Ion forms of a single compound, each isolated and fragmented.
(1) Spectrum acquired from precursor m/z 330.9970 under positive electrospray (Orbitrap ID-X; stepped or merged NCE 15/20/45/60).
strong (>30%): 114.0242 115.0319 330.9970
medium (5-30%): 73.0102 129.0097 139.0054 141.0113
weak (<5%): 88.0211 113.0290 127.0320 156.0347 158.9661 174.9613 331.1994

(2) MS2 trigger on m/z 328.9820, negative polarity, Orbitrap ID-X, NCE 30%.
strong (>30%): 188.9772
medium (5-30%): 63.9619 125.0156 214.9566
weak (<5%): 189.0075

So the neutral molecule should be 329.9897 from 330.9970 as [M+H]+; 329.9893 from 328.9820 as [M-H]-.
1. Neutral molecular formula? C12H11ClN2O3S2
2. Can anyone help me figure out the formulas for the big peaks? from the [M+H]+ precursor, 174.9613 C6H4ClO2S+; 141.0113 C5H5N2OS+; 115.0319 C4H7N2S+; 114.0242 C4H6N2S+
3. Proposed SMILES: Cc1csc(NC(=O)CS(=O)(=O)c2ccc(Cl)cc2)n1
